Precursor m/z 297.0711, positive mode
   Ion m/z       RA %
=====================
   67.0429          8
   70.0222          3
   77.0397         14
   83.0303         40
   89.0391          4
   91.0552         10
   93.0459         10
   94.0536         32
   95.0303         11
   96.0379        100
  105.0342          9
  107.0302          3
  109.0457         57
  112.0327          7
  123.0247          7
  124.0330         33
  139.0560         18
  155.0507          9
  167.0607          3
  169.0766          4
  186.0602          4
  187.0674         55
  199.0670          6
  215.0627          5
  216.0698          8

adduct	[M+H]+
neutral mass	296.0631
formula	C13H13FN2O3S
precursor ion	C13H14FN2O3S+
fragments	139.0560 C8H8FO+; 123.0247 C7H4FO+; 109.0457 C7H6F+; 107.0302 C7H4F+; 96.0379 C6H5F+; 95.0303 C6H4F+; 89.0391 C7H5+
rdbe	8
groups	methoxy, sulfonamide, benzene ring, pyridine, aryl fluoride
name	3-fluoro-4-methoxy-2-methyl-N-(pyridin-2-yl)benzene-1-sulfonamide
smiles	COc1ccc(S(=O)(=O)Nc2ccccn2)c(C)c1F
instrument	Bruker timsTOF Pro 2
collision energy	60 eV
ccs	163.6
